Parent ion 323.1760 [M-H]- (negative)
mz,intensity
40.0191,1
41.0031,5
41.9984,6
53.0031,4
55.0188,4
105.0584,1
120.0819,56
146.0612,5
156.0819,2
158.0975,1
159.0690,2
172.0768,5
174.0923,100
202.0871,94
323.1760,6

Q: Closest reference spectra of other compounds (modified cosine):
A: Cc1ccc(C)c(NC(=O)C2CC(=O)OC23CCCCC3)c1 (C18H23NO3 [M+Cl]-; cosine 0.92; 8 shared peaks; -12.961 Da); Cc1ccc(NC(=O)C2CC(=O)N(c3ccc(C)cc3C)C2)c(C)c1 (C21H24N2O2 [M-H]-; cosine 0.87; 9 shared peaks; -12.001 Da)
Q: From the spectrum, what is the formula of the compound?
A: C20H24N2O2
Q: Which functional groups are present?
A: amide; benzene ring
Q: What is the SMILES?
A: Cc1cc(C)cc(NC(=O)CCC(=O)Nc2cc(C)cc(C)c2)c1
Q: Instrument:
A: Orbitrap ID-X, MSn scans merged into one pseudo-MS2
Q: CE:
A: stepped or merged NCE 15/20/40/60
